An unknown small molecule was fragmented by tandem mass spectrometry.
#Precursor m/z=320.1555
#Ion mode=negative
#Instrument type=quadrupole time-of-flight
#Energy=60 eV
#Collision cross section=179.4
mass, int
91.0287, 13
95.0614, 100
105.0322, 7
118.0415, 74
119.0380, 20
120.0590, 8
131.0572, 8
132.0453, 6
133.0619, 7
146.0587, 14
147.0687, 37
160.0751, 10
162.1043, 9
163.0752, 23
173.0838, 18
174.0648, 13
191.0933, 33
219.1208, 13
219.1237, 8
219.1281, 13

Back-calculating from [M-H]-, 320.1555 + 1.0073 yields a neutral mass of 321.1628 Da.
Accurate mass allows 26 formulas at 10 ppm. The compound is C15H23N5OS (+1.4 ppm, 7 rings plus double bonds).
Diagnostic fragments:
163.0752 C8H9N3O-, loss of C7H13N2S
162.1043 C9H12N3-, loss of C6H10N2OS
160.0751 C10H10NO-, loss of C5H12N4S
95.0614 C5H7N2-, loss of C10H15N3OS
91.0287 C5H3N2-, loss of C10H19N3OS
These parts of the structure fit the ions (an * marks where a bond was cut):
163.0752 *NC1CCCOC1c1cnn(*)c1
95.0614 *c1cnn(CC)c1
Record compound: N-[(2R,3S)-2-(1-ethyl-1H-pyrazol-4-yl)oxan-3-yl]-3-(propan-2-yl)-1,2,4-thiadiazol-5-amine [C15H23N5OS] c1(C(C)C)nsc(NC2CCCOC2c2cnn(CC)c2)n1
